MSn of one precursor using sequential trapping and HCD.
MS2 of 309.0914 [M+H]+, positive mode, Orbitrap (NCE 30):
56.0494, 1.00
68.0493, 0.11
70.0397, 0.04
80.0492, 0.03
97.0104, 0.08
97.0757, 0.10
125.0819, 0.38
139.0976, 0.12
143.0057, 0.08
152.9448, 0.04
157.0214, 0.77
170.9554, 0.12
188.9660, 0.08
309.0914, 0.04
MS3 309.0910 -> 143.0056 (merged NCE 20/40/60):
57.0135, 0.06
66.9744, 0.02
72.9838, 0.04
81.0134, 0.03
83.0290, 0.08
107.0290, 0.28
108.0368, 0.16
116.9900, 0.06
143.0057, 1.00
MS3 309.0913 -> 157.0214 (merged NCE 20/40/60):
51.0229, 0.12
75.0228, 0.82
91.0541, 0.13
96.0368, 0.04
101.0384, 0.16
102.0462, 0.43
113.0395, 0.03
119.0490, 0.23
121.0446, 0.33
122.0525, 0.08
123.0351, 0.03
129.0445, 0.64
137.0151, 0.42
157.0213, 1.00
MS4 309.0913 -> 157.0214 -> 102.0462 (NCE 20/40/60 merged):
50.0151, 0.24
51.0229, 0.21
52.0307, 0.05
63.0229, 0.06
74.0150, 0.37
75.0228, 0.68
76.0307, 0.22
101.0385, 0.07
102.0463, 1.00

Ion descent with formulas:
C14H15ClFN4O+ -(C7H10N4O)-> C7H5ClF+
C14H15ClFN4O+ -(C6H8N4O)-> C8H7ClF+ -(ClFH)-> C8H6+
Formula	C14H14ClFN4O
Smiles	O=C(CCc1c(F)cccc1Cl)N1CC(n2ccnn2)C1
